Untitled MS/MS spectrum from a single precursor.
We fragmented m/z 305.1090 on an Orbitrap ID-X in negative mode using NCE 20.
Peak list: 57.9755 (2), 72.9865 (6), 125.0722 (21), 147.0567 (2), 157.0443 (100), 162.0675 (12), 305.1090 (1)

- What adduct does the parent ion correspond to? [M-H]-
- Monoisotopic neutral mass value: 306.1150
- Identify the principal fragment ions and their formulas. 162.0675 C8H8N3O-; 157.0443 C6H9N2OS-; 72.9865 CHN2S-
- Give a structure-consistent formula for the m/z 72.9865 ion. CHN2S-
- Predicted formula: C14H18N4O2S
- functional_groups: amide; nitrile; pyridine
- Compound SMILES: Cc1cc(C)n(NC(=S)NC(=O)CC(C)C)c(=O)c1C#N
